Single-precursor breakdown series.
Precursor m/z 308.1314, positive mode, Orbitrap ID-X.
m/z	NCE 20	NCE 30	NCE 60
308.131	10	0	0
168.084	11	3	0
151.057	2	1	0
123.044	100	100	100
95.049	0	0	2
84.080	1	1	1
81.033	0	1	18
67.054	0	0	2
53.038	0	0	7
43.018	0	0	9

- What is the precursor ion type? [M+H]+
- Key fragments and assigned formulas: 168.084 C9H14NS+; 123.044 C7H7O2+; 81.033 C5H5O+
- Formula: C16H21NO3S
- Structure, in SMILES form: Cc1cc(C(=O)NCCC(CCO)c2cccs2)c(C)o1
